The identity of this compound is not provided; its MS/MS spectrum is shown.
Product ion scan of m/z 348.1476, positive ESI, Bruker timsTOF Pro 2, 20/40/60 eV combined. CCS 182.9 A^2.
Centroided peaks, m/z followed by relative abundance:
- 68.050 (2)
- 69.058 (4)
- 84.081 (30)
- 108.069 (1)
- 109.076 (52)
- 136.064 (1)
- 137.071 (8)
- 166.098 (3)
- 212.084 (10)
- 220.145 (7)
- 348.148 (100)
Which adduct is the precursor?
[M+H]+
Q: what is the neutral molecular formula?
C18H22ClN3O2
In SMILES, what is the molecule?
Cc1n[nH]c(C)c1CC(=O)N1CCCC(Oc2ccccc2Cl)C1
